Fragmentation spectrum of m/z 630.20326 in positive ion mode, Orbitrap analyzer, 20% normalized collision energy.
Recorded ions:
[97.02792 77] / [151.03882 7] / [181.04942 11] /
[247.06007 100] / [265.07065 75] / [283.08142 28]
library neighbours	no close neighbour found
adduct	[M+NH4]+
candidate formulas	C33H21F5N6O (-0.4 ppm), C27H32O16 (+0.7 ppm), C24H30ClFN8O6S (+2.1 ppm), C22H32ClF2N6O8P (+3.0 ppm), C43H26F2S (-4.7 ppm); 491 CHNOPSFCl formulas within 5 ppm
formula	C27H32O16
fragments	265.07065 C13H13O6+, 247.06007 C13H11O5+, 97.02792 C5H5O2+
rdbe	12
groups	carboxylic acid, ester, phenol, alcohol, methoxy, glycoside, benzene ring
smiles	c1c(C(=O)O)ccc(OC2OC(CO)C(O)C(O)C2OC2OCC(O)(COC(=O)c3ccc(O)c(OC)c3)C2O)c1OC
